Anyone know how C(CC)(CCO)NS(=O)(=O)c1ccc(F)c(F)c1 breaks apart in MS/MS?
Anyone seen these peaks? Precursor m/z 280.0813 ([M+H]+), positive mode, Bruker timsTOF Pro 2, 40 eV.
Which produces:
69.0704/0.037  111.0247/0.033  113.0203/1.000  131.0300/0.062  141.0262/0.360  176.9832/0.169
